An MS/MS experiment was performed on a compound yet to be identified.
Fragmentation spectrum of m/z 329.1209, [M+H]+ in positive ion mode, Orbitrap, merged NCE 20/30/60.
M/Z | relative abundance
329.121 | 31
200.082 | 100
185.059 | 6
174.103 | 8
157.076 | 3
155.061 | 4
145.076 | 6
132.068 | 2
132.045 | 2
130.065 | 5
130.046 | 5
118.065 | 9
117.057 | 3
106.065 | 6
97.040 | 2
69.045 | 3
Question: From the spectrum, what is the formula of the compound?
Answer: C17H14F2N4O
Question: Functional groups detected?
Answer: urea, benzene ring, pyrazole, aryl fluoride
Question: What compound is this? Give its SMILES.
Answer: Cn1ncc(NC(=O)Nc2ccc(F)cc2F)c1-c1ccccc1
